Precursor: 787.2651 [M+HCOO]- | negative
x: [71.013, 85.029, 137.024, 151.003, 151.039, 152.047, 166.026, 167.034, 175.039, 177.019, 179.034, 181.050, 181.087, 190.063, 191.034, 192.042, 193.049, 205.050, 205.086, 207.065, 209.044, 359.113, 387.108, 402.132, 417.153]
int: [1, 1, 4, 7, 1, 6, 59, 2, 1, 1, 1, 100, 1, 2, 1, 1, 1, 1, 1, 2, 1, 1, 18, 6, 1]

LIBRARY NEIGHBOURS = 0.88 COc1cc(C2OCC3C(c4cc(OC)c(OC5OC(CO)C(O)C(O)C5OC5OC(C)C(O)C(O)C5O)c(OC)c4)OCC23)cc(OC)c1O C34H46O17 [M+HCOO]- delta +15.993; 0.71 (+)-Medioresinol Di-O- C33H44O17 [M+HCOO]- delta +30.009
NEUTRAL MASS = 742.2684
FORMULA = C34H46O18
PRECURSOR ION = C35H47O20-
FRAGMENTS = 181.050 C9H9O4-, 152.047 C8H8O3-
CLASS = Lignan glycosides
SMILES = COc1cc(C2OCC3C(c4cc(OC)c(OC5OC(CO)C(O)C(O)C5O)c(OC)c4)OCC23)cc(OC)c1OC1OC(CO)C(O)C(O)C1O
NAME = Liriodendrin
REPORTED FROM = Eleutherococcus senticosus, Viscum album, Kalopanax septemlobus, among others
INSTRUMENT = Orbitrap ID-X
COLLISION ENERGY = 60% (normalized)
